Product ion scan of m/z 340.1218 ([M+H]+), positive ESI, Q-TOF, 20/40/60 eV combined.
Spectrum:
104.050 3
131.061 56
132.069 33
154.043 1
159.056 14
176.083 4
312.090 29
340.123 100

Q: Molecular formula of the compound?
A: C19H18ClN3O
Q: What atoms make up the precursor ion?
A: C19H19ClN3O+
Q: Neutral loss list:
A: C2H4 (ethylene) to 312.090
Q: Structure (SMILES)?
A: O=C(Cc1c[nH]c2ncccc12)NC1(c2ccc(Cl)cc2)CCC1
